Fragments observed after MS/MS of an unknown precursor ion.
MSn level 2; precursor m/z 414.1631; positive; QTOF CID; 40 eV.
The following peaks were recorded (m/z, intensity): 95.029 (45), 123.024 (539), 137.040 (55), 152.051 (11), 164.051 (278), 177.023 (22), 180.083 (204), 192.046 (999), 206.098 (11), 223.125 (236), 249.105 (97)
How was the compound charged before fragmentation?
[M+H]+
Composition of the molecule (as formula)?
C22H21F2N3O3
Which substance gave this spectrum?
7-fluoro-2-[4-(3-fluorobenzoyl)-1,4-diazepane-1-carbonyl]-4-methoxy-1H-indole
Which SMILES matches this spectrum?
COc1ccc(F)c2[nH]c(C(=O)N3CCCN(C(=O)c4cccc(F)c4)CC3)cc12
